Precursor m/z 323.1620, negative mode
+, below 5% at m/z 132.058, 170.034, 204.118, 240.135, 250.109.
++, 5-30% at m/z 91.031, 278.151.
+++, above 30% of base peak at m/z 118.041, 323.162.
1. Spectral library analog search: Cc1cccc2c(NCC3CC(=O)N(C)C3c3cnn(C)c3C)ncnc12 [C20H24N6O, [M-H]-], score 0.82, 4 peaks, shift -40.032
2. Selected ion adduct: [M-H]-
3. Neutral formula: C17H20N6O
4. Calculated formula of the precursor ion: C17H19N6O-
5. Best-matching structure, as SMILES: Cc1nn(C)c(C)c1C1C(Nc2ccc(C#N)cn2)CC(=O)N1C
6. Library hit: 6-{[(2S,3R)-1-methyl-5-oxo-2-(1,3,5-trimethyl-1H-pyrazol-4-yl)pyrrolidin-3-yl]amino}pyridine-3-carbonitrile
7. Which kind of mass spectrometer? Bruker timsTOF Pro 2
8. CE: 20/40/60 eV combined
9. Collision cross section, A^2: 189.2
